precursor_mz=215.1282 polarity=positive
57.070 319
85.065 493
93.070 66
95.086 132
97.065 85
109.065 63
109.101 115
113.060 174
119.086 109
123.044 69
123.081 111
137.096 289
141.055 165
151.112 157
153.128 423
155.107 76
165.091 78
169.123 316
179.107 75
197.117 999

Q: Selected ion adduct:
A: [M+H]+
Q: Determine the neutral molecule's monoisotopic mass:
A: 214.1205
Q: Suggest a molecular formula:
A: C11H18O4
Q: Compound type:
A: Pyranones and derivatives
Q: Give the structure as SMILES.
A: CCCCC(O)C1CC(OC)=CC(=O)O1
Q: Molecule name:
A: Pestalotin
Q: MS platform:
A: Orbitrap ID-X
Q: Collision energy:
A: NCE 20%
